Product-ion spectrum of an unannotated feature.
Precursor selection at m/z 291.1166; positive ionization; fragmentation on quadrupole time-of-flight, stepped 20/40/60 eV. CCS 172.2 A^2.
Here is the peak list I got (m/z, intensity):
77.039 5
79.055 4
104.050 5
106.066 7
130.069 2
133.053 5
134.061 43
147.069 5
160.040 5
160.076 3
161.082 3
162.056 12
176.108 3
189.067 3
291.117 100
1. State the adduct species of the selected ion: [M+H]+
2. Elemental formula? C15H18N2O2S
3. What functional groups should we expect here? amide, thioether, pyridine, furan
4. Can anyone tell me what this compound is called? 2,2-dimethyl-4-{5-methylfuro[3,2-b]pyridine-2-carbonyl}thiomorpholine
5. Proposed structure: C1N(C(=O)c2cc3nc(C)ccc3o2)CCSC1(C)C
